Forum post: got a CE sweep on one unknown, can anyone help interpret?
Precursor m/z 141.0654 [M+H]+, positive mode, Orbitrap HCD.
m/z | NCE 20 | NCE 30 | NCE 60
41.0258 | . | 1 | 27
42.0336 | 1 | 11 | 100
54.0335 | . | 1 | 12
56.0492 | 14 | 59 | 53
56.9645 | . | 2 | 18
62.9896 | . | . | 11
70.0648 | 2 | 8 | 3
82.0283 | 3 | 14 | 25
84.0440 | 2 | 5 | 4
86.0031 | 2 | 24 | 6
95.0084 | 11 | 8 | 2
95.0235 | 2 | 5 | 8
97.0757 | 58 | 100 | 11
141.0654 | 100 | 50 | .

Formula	C6H8N2O2
Smiles	OC(=O)c1cn(C)nc1C
